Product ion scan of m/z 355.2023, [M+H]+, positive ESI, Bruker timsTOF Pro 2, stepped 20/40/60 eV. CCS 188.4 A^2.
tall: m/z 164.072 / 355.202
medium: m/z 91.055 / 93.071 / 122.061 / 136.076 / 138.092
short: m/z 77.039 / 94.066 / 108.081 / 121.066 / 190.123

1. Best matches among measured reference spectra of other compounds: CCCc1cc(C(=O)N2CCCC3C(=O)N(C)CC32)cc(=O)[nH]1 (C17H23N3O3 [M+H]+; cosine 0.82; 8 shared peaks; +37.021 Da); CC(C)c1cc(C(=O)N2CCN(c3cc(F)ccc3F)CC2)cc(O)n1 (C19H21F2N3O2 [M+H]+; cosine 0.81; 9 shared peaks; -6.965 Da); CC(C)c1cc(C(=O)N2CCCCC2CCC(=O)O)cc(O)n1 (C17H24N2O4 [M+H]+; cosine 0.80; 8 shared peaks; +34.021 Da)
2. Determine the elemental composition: C21H26N2O3
3. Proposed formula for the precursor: C21H27N2O3+
4. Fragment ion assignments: 164.072 C9H10NO2+; 138.092 C8H12NO+; 136.076 C8H10NO+; 122.061 C7H8NO+; 108.081 C7H10N+; 93.071 C7H9+; 91.055 C7H7+; 77.039 C6H5+
5. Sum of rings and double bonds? 10
6. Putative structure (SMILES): COc1cccc(C2CCN(C(=O)c3cc(O)nc(C(C)C)c3)CC2)c1
